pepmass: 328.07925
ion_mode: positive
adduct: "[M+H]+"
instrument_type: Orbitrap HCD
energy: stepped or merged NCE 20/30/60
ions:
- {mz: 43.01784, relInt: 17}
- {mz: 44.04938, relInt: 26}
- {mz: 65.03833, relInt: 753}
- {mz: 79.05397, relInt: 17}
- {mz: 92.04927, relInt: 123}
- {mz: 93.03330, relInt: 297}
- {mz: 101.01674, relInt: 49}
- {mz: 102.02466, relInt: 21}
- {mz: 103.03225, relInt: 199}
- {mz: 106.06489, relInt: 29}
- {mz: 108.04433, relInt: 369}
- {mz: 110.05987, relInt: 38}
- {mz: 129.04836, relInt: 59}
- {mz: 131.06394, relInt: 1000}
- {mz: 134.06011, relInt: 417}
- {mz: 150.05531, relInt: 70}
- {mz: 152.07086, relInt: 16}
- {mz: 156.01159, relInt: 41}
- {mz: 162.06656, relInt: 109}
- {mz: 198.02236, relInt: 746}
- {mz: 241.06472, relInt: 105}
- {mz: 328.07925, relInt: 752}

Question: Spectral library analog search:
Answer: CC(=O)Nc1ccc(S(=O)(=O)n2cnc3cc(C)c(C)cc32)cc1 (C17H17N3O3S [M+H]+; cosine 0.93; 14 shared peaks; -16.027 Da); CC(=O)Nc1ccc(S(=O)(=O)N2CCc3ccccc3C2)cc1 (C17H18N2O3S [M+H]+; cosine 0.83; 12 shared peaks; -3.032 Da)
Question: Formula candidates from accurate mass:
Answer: C10H18NO9P (+0.2 ppm), C11H17ClF2N3O2P (+1.5 ppm), C13H17N3O3S2 (+2.6 ppm), C18H14FNO2S (-2.9 ppm), C11H19FNO5PS (+4.3 ppm); 36 CHNOPSFCl formulas within 5 ppm
Question: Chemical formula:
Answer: C13H17N3O3S2
Question: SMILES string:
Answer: CCSC1=NCCN1S(=O)(=O)c1ccc(NC(C)=O)cc1
